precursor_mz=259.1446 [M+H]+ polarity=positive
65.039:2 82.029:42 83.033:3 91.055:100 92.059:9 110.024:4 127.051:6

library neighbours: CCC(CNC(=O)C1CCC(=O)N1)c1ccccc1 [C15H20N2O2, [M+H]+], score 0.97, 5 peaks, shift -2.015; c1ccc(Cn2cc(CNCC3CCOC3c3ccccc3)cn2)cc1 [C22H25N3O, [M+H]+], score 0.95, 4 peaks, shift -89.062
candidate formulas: C6H20FN6O2P (+1.5 ppm), C15H18N2O2 (+1.9 ppm), C9H20F2N2O4 (-6.9 ppm); 13 CHNOPSFCl formulas within 10 ppm
formula: C15H18N2O2
precursor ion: C15H19N2O2+
rdbe: 8
name: 3-methyl-N-(4-phenylbutan-2-yl)-1,2-oxazole-5-carboxamide
smiles: Cc1cc(C(=O)NC(C)CCc2ccccc2)on1
instrument: Bruker timsTOF Pro 2
collision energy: 40 eV
ccs: 156.6
